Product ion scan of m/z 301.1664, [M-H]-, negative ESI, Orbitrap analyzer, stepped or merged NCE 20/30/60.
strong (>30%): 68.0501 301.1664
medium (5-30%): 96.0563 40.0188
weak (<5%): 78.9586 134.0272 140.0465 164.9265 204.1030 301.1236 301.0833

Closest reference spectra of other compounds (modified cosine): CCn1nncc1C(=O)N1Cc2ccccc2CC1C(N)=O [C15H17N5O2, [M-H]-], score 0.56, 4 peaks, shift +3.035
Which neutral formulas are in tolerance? C11H23ClN8 (+0.8 ppm), C16H22N4O2 (-2.0 ppm), C11H22F4N4O (+2.3 ppm), C9H19FN10O (+3.1 ppm); 9 CHNOPSFCl formulas within 5 ppm
Determine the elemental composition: C16H22N4O2
The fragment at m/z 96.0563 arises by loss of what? C12H15NO2
Annotation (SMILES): CCn1nncc1C(=O)NC(C)c1ccc(OC(C)C)cc1
Library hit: 1-ethyl-N-{1-[4-(propan-2-yloxy)phenyl]ethyl}-1H-1,2,3-triazole-5-carboxamide
